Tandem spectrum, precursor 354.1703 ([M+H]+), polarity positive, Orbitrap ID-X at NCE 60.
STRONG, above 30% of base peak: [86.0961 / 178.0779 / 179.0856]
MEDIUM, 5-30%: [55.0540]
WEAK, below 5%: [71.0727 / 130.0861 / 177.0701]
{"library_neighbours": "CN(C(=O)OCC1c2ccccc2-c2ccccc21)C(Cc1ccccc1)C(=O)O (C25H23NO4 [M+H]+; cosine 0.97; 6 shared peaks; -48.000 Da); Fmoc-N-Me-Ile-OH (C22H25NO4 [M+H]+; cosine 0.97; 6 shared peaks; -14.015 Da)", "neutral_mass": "353.1627", "formula": "C21H23NO4", "class": "Fluorenes", "smiles": "c1cccc2c1C(COC(=O)N(C)C(C(=O)O)C(C)C)c1ccccc1-2", "name": "Fmoc-N-Me-Val-OH"}
